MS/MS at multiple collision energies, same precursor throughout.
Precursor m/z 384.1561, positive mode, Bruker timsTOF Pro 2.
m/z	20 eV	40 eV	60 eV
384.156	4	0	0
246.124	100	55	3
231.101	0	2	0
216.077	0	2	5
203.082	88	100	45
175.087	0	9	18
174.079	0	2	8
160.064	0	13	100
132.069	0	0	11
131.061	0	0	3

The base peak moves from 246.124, C13H16N3O2+, at the lowest energy to 160.064, C9H8N2O+, at the highest.
Question: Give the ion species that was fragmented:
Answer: [M+H]+
Question: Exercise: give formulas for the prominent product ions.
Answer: 246.124 C13H16N3O2+, 203.082 C11H11N2O2+, 175.087 C10H11N2O+, 160.064 C9H8N2O+, 132.069 C8H8N2+
Question: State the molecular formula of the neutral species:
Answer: C20H21N3O5
Question: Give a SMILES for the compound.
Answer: C(COc1ccc2c(c1)OCO2)NC(=O)c1ccc2c(c1)NC(=O)C(C)N2C
